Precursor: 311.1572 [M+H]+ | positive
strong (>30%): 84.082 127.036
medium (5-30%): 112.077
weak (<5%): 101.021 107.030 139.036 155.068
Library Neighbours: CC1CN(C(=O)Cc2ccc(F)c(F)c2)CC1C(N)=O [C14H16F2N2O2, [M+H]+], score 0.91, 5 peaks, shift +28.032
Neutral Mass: 310.1493
Candidate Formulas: C16H20F2N2O2 (+2.1 ppm), C16H23FN2OS (-5.1 ppm), C11H23FN4O3S (+7.8 ppm); 28 CHNOPSFCl formulas within 10 ppm
Formula: C16H20F2N2O2
Smiles: CC(C)(NC(=O)CN1CCCCC1=O)c1ccc(F)c(F)c1
Instrument: Bruker timsTOF Pro 2
Collision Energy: 60 eV
Ccs: 239.7
